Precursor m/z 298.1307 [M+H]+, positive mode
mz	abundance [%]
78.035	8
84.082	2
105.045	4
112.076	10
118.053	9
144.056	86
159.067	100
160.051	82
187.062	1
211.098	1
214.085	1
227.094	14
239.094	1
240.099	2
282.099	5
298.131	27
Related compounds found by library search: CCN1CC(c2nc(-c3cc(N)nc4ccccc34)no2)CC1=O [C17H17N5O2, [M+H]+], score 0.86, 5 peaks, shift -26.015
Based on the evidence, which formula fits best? C15H15N5O2
Fragment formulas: 227.094 C12H11N4O+, 160.051 C8H6N3O+, 159.067 C8H7N4+, 118.053 C7H6N2+, 112.076 C6H10NO+
Q: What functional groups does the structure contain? lactam; pyridine; imidazole
What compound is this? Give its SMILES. CC1(c2nc(-c3cnc4ccccn34)no2)CCC(=O)NC1
Instrument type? Bruker timsTOF Pro 2
Which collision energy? 40 eV
Collision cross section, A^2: 168.3
